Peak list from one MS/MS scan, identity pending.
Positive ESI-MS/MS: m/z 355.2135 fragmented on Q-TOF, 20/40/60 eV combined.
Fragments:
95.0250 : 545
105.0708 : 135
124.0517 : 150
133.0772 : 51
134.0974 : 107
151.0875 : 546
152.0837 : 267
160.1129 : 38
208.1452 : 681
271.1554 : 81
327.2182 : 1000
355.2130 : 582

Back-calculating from [M+H]+, 355.2135 - 1.0073 yields a neutral mass of 354.2062 Da.
Within 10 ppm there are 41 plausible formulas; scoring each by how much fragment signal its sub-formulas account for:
C17H27FN4O3 -1.4 ppm, 98%
C20H26N4O2 +1.8 ppm, 100%
C18H31N2O3P -2.8 ppm, 100%
C13H23FN10O +6.2 ppm, 100%
Fragment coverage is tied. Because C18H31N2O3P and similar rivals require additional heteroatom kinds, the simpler C20H26N4O2 is chosen (+1.8 ppm; RDBE 10).
Reading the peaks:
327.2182 C19H27N4O+, loss of carbon monoxide (CO)
208.1452 C11H18N3O+, loss of C9H9NO
152.0837 C7H10N3O+, loss of C13H17NO
151.0875 C8H11N2O+, loss of C12H16N2O
95.0250 C4H3N2O+, loss of C16H24N2O
Conclusion: 3-benzyl-4-[1-(2-methylpropyl)-1H-pyrazole-5-carbonyl]-1,4-diazepan-2-one, C20H26N4O2, n1(CC(C)C)nccc1C(=O)N1CCCNC(=O)C1Cc1ccccc1.
